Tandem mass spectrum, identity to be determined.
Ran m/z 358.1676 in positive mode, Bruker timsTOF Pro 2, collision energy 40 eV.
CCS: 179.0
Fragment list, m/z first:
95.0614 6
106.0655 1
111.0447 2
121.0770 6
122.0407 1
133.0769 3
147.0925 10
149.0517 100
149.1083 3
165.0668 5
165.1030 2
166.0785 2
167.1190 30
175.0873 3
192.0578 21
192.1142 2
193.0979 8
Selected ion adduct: [M+H]+
What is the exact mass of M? 357.1601
Assign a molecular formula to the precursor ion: C18H21FN5O2+
Can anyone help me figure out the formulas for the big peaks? 193.0979 C10H13N2O2+, 192.0578 C9H7FN3O+, 165.0668 C8H9N2O2+, 149.0517 C8H6FN2+
Formula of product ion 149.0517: C8H6FN2+
Seeing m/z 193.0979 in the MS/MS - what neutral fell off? C8H8FN3
What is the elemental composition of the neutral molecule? C18H20FN5O2
Degree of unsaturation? 11
What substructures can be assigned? amide; benzene ring; imidazole; pyrazole; aryl fluoride
Structure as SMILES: Cn1nccc1C1OCCCC1C(=O)NCc1nc2cc(F)ccc2[nH]1
